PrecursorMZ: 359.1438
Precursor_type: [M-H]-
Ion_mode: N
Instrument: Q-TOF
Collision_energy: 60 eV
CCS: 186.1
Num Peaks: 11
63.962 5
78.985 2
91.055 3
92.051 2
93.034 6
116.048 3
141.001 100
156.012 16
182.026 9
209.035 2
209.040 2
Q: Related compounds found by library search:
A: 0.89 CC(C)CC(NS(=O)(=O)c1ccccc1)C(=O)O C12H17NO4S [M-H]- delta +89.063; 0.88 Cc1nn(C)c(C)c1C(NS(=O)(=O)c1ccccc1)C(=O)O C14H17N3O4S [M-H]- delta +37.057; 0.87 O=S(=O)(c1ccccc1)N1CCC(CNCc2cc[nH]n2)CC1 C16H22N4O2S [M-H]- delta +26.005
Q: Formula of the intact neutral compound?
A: C19H24N2O3S
Q: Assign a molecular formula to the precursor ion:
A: C19H23N2O3S-
Q: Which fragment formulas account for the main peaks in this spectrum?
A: 156.012 C6H6NO2S-, 141.001 C6H5O2S-, 93.034 C6H5O-
Q: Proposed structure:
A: c1(CC(CN2CCOCC2)NS(=O)(=O)c2ccccc2)ccccc1
